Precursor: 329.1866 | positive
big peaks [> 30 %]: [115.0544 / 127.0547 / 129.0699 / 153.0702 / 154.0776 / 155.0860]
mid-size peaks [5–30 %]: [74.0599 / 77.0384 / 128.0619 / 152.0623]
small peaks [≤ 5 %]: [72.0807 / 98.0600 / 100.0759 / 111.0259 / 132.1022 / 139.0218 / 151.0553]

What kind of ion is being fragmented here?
[M+H]+
What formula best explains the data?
C19H24N2O3
Formula, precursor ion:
C19H25N2O3+
What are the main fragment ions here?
155.0860 C12H11+, 154.0776 C12H10+, 153.0702 C12H9+, 129.0699 C10H9+, 127.0547 C10H7+
Notable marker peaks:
100.0759 = methylene-morpholinium; 77.0384 = phenyl
Q: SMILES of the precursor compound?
COCC1CN(C(=O)NC(C)c2cccc3ccccc23)CCO1
Instrument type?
Bruker timsTOF Pro 2
CE:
60 eV
CCS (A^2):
173.4
